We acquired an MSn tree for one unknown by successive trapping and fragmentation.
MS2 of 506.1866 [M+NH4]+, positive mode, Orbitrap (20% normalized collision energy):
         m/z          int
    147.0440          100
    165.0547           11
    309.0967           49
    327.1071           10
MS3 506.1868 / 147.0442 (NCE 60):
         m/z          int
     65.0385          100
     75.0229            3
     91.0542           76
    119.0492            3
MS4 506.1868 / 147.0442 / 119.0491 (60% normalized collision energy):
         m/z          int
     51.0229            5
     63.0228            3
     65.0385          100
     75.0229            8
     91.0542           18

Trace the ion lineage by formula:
C21H32NO13+, minus C12H25NO11 gives C9H7O2+, minus CO gives C8H7O+
Which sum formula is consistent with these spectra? C21H28O13. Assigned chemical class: Hydroxycinnamic acids and derivatives. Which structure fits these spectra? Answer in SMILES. O=C(C=Cc1ccc(O)cc1)OCC1OC(OC2(CO)OC(CO)C(O)C2O)C(O)C(O)C1O.
